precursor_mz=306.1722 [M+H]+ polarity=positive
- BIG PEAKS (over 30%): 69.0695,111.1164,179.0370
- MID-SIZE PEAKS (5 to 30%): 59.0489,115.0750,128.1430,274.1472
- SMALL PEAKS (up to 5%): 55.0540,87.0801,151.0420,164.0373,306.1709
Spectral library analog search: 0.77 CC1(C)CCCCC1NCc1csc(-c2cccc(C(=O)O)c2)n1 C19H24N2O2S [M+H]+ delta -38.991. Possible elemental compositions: C10H20F5N5 (+3.4 ppm), C14H24FNO5 (+3.5 ppm), C14H27NO4S (-3.8 ppm), C12H21F2N5O2 (-4.6 ppm); 9 CHNOPSFCl formulas within 5 ppm. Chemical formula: C14H27NO4S. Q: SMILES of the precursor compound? COC(=O)C(C)(C)CS(=O)(=O)N1CC(C)CCCC1C. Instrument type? Orbitrap ID-X. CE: NCE 20.
